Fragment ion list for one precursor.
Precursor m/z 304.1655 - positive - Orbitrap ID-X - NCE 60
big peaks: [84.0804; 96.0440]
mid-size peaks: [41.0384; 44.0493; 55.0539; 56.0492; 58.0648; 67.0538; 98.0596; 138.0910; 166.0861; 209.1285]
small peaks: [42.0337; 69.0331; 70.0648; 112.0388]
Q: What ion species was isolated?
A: [M+H]+
Q: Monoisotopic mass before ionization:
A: 303.1583
Q: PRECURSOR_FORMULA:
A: C16H22N3O3+
Q: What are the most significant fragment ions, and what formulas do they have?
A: 98.0596 C5H8NO+; 96.0440 C5H6NO+; 84.0804 C5H10N+; 58.0648 C3H8N+; 44.0493 C2H6N+
Q: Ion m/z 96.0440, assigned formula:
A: C5H6NO+
Q: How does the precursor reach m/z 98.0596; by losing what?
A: C11H14N2O2
Q: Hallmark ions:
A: 84.0804 = tetrahydropyridinium (piperidine type)
Q: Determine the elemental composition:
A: C16H21N3O3
Q: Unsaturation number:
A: 8
Q: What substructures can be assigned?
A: amide; lactam; pyridine; piperidine
Q: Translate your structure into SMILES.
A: CN1CC(C(=O)N2CCC(Oc3ccccn3)CC2)CC1=O
